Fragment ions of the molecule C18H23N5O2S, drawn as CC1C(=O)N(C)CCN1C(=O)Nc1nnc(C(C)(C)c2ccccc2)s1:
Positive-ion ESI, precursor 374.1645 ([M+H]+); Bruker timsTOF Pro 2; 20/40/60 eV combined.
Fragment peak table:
ions = [
    (82.0663, 2, "C5H8N+"),
    (86.0612, 8, "C4H8NO+"),
    (91.0552, 24),
    (99.0925, 5, "C5H11N2+"),
    (101.1082, 6, "C5H13N2+"),
    (119.0866, 42, "C9H11+"),
    (127.0874, 88, "C6H11N2O+"),
    (127.9919, 17, "C3H2N3OS+"),
    (129.1031, 38, "C6H13N2O+"),
    (155.0823, 13, "C7H11N2O2+"),
    (168.0231, 3, "C6H6N3OS+"),
    (246.0705, 100, "C12H12N3OS+"),
    (374.1657, 85, "C18H24N5O2S+")
]
